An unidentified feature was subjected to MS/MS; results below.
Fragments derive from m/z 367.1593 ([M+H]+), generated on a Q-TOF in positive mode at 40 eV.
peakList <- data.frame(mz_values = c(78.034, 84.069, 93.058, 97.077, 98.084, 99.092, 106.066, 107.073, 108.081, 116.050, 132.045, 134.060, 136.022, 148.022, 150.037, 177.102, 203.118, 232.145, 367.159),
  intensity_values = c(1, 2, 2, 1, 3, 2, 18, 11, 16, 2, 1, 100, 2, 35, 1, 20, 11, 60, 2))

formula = C20H22N4OS
smiles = C1CN(C(=O)c2ccncc2CC)CCN1Cc1nc2ccccc2s1
name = 2-{[4-(3-ethylpyridine-4-carbonyl)piperazin-1-yl]methyl}-1,3-benzothiazole
